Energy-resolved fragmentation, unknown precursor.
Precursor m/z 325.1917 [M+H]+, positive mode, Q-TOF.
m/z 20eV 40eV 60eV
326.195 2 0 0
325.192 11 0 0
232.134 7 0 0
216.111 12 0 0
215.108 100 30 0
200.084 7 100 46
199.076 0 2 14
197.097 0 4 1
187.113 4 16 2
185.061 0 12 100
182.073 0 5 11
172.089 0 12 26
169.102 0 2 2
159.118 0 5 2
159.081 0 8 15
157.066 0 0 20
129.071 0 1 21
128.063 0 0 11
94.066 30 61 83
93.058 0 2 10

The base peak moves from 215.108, C14H15O2+, at the lowest energy to 185.061, C12H9O2+, at the highest.
Q: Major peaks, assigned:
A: 215.108 C14H15O2+; 200.084 C13H12O2+; 199.076 C13H11O2+; 187.113 C13H15O+; 185.061 C12H9O2+; 182.073 C13H10O+; 172.089 C12H12O+; 159.081 C11H11O+
Q: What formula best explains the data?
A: C20H24N2O2
Q: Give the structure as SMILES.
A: Cc1cc2c(cc1C)C1(CCO2)CC1C(=O)NCCc1ccc[nH]1
